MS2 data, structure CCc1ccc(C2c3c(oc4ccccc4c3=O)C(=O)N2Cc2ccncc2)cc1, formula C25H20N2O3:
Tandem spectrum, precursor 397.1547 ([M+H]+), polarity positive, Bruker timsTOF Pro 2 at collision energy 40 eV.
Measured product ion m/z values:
MZ: 80.050 abundance: 492 ion: C5H6N+
MZ: 107.061 abundance: 174 ion: C6H7N2+
MZ: 263.085 abundance: 298
MZ: 265.123 abundance: 96 ion: C18H17O2+
MZ: 275.109 abundance: 134 ion: C19H15O2+
MZ: 277.135 abundance: 66
MZ: 289.075 abundance: 69
MZ: 290.082 abundance: 137 ion: C18H12NO3+
MZ: 291.079 abundance: 999
MZ: 304.097 abundance: 113 ion: C19H14NO3+
MZ: 318.114 abundance: 464 ion: C20H16NO3+
MZ: 397.156 abundance: 780 ion: C25H21N2O3+
